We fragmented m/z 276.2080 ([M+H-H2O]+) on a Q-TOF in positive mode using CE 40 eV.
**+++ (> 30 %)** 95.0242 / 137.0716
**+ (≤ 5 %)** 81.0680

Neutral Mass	293.2103
Candidate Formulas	C9H27N9S (+0.9 ppm), C14H32NO3P (-2.4 ppm), C16H27N3O2 (+3.3 ppm); 9 CHNOPSFCl formulas within 10 ppm
Formula	C16H27N3O2
Smiles	CC(C)n1ccc(C(=O)NCC(CO)C2CCCCC2)n1
Name	N-(2-cyclohexyl-3-hydroxypropyl)-1-(propan-2-yl)-1H-pyrazole-3-carboxamide
